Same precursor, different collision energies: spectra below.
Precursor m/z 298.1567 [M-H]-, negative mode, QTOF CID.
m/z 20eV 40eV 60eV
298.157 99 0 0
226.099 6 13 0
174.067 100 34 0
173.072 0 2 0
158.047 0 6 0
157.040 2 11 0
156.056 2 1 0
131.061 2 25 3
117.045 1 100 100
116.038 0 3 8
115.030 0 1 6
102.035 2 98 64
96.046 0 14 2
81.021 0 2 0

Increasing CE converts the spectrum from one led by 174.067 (C9H8N3O-) to one led by 117.045 (C7H5N2-).
Question: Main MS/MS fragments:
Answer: 226.099 C13H12N3O-, 174.067 C9H8N3O-, 157.040 C9H5N2O-, 131.061 C8H7N2-, 117.045 C7H5N2-, 102.035 C7H4N-, 96.046 C5H6NO-
Question: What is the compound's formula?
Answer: C17H21N3O2
Question: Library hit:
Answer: 2-[(4-cyanophenyl)amino]-N-[4-(prop-2-en-1-yl)oxan-4-yl]acetamide
Question: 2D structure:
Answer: C(#N)c1ccc(NCC(=O)NC2(CC=C)CCOCC2)cc1
